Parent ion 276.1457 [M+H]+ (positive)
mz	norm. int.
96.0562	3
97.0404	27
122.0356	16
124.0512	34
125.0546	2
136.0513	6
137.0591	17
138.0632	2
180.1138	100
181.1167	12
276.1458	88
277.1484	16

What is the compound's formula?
C13H17N5O2
What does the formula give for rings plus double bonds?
8
Which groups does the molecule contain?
amide, pyrazole
Propose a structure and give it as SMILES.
CC(C)Cc1cc(NC(=O)c2ccc(=O)[nH]n2)n(C)n1
Instrument:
Bruker timsTOF Pro 2
Energy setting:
20/40/60 eV combined
Collision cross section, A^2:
170.7
